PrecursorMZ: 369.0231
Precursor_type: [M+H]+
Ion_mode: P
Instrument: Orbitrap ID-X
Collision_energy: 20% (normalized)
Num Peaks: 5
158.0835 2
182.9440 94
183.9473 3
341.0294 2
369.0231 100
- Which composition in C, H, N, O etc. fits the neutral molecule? C18H13BrN2O2
- Name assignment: 1-(4-BROMOBENZOYL)-5-(1,2-OXAZOL-5-YL)-2,3-DIHYDRO-1H-INDOLE
- Tentative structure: O=C(c1ccc(Br)cc1)N1CCc2cc(-c3ccno3)ccc21
